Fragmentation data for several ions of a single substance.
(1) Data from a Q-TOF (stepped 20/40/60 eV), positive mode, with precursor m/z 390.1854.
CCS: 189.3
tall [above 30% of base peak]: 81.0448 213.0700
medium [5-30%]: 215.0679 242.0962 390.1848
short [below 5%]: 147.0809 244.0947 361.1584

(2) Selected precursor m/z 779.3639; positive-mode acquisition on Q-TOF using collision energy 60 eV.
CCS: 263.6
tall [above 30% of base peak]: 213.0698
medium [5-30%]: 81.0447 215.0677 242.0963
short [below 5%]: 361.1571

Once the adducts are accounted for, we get 389.1781 from 390.1854 as [M+H]+; 389.1783 from 779.3639 as [2M+H]+.
- Molecular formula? C20H27N3O3S
- Which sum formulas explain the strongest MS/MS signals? from the [M+H]+ precursor, 361.1584 C19H25N2O3S+; 81.0448 C4H5N2+
- What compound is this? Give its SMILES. O=S1(=O)CCC(C)(n2cc(CNCC3CCOC3c3ccccc3)cn2)C1
